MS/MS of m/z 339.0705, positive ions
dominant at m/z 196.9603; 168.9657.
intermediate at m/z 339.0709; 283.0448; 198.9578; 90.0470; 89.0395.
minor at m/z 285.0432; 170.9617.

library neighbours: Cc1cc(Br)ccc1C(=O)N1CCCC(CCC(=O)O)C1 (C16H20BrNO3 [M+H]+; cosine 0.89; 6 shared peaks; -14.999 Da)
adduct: [M+H]+
formula: C15H19BrN2O2
smiles: CCC(=O)N1CCN(C(=O)c2cc(C)cc(Br)c2)CC1
name: 1-[4-(3-bromo-5-methylbenzoyl)piperazin-1-yl]propan-1-one
instrument: Bruker timsTOF Pro 2
collision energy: 20/40/60 eV combined
ccs: 177.0
